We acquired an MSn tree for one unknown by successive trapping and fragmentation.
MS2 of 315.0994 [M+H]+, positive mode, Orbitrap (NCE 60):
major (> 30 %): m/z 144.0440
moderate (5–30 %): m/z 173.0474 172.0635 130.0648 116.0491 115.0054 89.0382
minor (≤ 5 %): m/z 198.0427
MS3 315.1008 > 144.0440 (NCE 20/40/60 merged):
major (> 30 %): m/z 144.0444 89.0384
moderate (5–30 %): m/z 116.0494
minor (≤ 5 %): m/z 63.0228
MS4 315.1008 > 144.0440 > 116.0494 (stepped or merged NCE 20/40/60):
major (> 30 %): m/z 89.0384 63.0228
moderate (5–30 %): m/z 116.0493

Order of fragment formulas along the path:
C16H16ClN4O+ -(C7H10ClN3)-> C9H6NO+ -(CO)-> C8H6N+
FORMULA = C16H15ClN4O
SMILES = O=C(c1cc2ccccc2[nH]1)N1CC(Cn2cc(Cl)cn2)C1
